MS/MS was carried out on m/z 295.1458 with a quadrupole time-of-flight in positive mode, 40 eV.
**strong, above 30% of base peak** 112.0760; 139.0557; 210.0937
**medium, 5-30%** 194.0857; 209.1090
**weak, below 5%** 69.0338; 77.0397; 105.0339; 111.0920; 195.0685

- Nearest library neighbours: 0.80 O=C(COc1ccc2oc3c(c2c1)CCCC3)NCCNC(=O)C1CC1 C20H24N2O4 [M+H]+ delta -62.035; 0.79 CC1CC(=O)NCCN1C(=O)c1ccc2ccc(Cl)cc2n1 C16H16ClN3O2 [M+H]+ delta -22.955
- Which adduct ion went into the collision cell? [M+H]+
- Which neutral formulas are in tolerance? C15H19FN2O3 (+1.9 ppm), C13H21F3N2S (+2.6 ppm), C10H19F5N2O2 (+6.3 ppm); 25 CHNOPSFCl formulas within 10 ppm
- Formula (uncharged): C15H19FN2O3
- What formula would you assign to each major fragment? 210.0937 C11H13FNO2+; 139.0557 C8H8FO+; 112.0760 C6H10NO+
- Any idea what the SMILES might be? COc1ccc(CC(=O)NCCNC(=O)C2CC2)cc1F
